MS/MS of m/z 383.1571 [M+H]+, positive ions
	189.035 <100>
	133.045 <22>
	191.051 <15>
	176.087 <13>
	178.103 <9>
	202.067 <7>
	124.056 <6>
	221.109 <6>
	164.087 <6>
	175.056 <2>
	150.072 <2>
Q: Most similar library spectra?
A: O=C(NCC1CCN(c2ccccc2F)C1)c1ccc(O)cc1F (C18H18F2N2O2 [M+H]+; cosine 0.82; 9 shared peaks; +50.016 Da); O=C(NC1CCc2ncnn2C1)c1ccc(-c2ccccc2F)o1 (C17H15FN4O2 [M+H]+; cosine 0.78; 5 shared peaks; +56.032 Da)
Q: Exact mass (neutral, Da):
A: 382.1493
Q: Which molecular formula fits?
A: C22H20F2N2O2
Q: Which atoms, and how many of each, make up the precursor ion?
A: C22H21F2N2O2+
Q: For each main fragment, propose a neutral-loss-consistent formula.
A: 191.051 C11H8FO2+; 189.035 C11H6FO2+; 178.103 C11H13FN+; 176.087 C11H11FN+; 133.045 C9H6F+
Q: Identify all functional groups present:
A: amide, aniline nitrogen, benzene ring, pyrrolidine, furan, aryl fluoride
Q: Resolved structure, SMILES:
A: O=C(NCC1CCN(c2ccc(F)cc2)C1)c1ccc(-c2ccccc2F)o1
Q: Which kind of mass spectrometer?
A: Bruker timsTOF Pro 2
Q: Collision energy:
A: 40 eV
Q: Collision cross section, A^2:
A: 195.1
